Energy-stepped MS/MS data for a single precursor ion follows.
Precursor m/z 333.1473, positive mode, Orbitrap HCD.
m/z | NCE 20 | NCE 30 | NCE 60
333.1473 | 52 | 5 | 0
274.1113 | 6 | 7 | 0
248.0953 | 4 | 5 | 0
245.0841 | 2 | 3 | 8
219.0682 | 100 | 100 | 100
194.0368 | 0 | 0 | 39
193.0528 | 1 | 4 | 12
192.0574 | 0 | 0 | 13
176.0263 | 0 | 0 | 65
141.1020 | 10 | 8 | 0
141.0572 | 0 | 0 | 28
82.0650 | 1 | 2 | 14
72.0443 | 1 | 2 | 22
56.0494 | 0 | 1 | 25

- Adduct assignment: [M+H]+
- what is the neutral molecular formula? C17H21ClN4O
- Connectivity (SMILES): CNC(=O)CN1CCN(c2ccc3ccc(Cl)c(C)c3n2)CC1
